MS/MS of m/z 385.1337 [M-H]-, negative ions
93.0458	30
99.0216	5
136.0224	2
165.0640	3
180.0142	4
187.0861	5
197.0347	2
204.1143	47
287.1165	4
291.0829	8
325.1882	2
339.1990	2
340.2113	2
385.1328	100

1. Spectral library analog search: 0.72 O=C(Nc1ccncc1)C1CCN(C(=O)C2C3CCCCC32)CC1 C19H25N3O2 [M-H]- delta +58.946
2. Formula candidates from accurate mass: C19H22N4O3S (-0.7 ppm), C12H19FN10O2S (+3.3 ppm), C15H30O7S2 (-6.0 ppm), C11H23FN6O6S (+6.7 ppm), C13H28FN4O2PS2 (+8.9 ppm); 121 CHNOPSFCl formulas within 10 ppm
3. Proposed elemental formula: C19H22N4O3S
4. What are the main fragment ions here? 291.0829 C14H15N2O3S-; 204.1143 C11H14N3O-; 180.0142 C8H6NO2S-; 99.0216 C3H3N2O2-; 93.0458 C5H5N2-
5. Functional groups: amide, pyridine, piperidine, thiophene
6. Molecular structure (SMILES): Cc1ccc(C(=O)NCC(=O)N2CCC(C(=O)Nc3ccncc3)CC2)s1
7. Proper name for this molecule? 1-{2-[(5-methylthiophen-2-yl)formamido]acetyl}-N-(pyridin-4-yl)piperidine-4-carboxamide
8. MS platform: Bruker timsTOF Pro 2
9. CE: 20/40/60 eV combined
10. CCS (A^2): 200.3
